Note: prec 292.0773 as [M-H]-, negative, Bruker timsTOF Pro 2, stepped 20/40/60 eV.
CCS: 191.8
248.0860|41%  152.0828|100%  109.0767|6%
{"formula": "C13H15N3O3S", "fragments": "248.0860 C12H14N3OS-; 152.0828 C7H10N3O-; 109.0767 C6H9N2-", "neutral_losses": "CO2 (carbon dioxide) to 248.0860", "smiles": "CCCc1cc(C(=O)NCc2ccc(C(=O)O)s2)[nH]n1"}
